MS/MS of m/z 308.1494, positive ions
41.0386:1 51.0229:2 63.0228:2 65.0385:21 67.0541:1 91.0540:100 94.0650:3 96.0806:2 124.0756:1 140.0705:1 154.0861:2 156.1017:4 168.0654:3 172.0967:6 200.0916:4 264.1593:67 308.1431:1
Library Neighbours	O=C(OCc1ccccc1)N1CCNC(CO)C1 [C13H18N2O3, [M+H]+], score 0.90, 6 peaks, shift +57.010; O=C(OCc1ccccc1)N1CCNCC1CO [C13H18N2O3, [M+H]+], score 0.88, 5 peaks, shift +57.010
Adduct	[M+H]+
Neutral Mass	307.1420
Candidate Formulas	C12H17F4N5 (+0.4 ppm), C16H21NO5 (+0.5 ppm), C17H25NS2 (-2.3 ppm), C11H22ClN5O3 (+3.3 ppm), C11H21F4NO4 (+4.7 ppm); 13 CHNOPSFCl formulas within 5 ppm
Formula	C16H21NO5
Smiles	COC(=O)C1CCC(CO)N(C(=O)OCc2ccccc2)C1
Instrument	Orbitrap ID-X, MSn scans merged into one pseudo-MS2
Collision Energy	merged NCE 15/20/40/60
